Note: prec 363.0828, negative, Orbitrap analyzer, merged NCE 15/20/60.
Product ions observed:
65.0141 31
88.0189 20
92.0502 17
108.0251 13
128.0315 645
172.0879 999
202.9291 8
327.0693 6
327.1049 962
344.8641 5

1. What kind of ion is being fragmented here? [M+Cl]-
2. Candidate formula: C17H14F2N4O
3. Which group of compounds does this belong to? Azoles / Pyrazoles
4. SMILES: N(C(=O)Nc1cc(C)nn1-c1ccccc1)c1ccc(F)c(F)c1
